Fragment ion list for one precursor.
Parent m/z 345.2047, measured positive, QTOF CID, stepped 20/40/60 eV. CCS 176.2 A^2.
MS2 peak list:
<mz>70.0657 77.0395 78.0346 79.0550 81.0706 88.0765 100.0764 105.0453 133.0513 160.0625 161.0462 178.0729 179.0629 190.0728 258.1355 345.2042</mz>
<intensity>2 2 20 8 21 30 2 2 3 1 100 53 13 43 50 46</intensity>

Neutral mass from [M+H]+: 345.2047 - 1.0073 = 344.1974 Da.
Of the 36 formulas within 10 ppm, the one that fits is C17H24N6O2 (+3.9 ppm, RDBE 9).
Can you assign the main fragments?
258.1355 C13H16N5O+, loss of morpholine (C4H9NO)
190.0728 C8H8N5O+, loss of C9H17NO
178.0729 C7H8N5O+, loss of C10H17NO
161.0462 C7H5N4O+, loss of C10H20N2O
88.0765 C4H10NO+, loss of C13H15N5O
81.0706 C6H9+, loss of C11H16N6O2
79.0550 C6H7+, loss of C11H18N6O2
78.0346 C5H4N+, loss of C12H21N5O2
Fragment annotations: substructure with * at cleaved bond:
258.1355 *C1(C)CCN(C(=O)c2ccnc3c2nnn3C)CC1
178.0729 *N(*)C(=O)c1ccnc2c1nnn2C
161.0462 *C(=O)c1ccnc2c1nnn2C
88.0765 *N1CCOCC1
Output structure O=C(c1ccnc2c1nnn2C)N1CCC(C)(N2CCOCC2)CC1, formula C17H24N6O2.
